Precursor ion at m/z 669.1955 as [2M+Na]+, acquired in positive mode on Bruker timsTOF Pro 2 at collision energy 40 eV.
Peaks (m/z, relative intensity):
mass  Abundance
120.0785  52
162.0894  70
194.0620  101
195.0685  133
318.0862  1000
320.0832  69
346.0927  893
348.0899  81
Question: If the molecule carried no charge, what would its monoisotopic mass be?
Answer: 323.1028
Question: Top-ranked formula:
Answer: C11H16F3N5OS
Question: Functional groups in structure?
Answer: amide; thioether; piperidine; trifluoromethyl
Question: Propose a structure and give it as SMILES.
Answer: CC1CCCCN1C(=O)CSc1nnnn1CC(F)(F)F
